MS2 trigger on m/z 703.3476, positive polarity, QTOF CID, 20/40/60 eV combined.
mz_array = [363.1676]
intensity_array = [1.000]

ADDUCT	[2M+Na]+
FORMULA	C20H24N2O3
FRAGMENTS	363.1676 C20H24N2NaO3+
RDBE	10
